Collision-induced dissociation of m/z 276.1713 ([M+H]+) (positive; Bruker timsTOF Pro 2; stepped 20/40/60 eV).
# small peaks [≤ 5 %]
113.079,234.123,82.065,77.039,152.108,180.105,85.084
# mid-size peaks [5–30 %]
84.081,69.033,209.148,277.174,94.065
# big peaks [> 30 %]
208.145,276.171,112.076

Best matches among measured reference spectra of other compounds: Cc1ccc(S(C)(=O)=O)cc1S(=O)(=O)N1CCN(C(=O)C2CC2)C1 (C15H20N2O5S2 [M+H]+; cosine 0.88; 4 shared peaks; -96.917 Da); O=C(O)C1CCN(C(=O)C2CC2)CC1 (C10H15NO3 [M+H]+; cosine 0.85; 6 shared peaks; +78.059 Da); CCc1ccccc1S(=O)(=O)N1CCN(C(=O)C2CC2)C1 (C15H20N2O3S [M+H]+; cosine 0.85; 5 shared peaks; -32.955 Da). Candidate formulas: C8H21N9S (-0.1 ppm), C15H21N3O2 (+2.3 ppm), C10H22ClN7 (+5.5 ppm), C8H18FN9O (+8.0 ppm), C12H25N3O2S (-9.9 ppm); 9 CHNOPSFCl formulas within 10 ppm. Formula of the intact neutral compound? C15H21N3O2. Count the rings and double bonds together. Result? 7. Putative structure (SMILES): O=C(C1CC1)N1CCC(c2nc(C3CCC3)no2)CC1.
